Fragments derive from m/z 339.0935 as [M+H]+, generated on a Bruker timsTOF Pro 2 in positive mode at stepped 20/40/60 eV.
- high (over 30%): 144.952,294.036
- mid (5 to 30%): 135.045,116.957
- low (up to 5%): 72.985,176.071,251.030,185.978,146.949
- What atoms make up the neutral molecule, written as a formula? C16H19ClN2O2S
- Write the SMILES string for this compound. COc1ccc(C(CNC(=O)c2ccc(Cl)s2)N(C)C)cc1
- What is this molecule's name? 5-chloro-N-[2-(dimethylamino)-2-(4-methoxyphenyl)ethyl]thiophene-2-carboxamide
